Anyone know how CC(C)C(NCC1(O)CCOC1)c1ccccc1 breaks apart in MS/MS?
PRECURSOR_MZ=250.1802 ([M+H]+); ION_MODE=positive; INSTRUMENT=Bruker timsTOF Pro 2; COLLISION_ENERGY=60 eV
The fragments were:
65.039(8) 77.038(2) 91.055(100) 105.071(5)
